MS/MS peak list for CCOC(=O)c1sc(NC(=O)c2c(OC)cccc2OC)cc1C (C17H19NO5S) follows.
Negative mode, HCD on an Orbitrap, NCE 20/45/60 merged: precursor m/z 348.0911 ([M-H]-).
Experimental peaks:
82.9955	2
93.0339	4	C6H5O-
110.0063	8	C5H4NS-
121.0288	3	C7H5O2-
137.0600	4	C8H9O2-
183.0349	9
229.0192	3
244.0427	3	C13H10NO2S-
348.0908	100	C17H18NO5S-
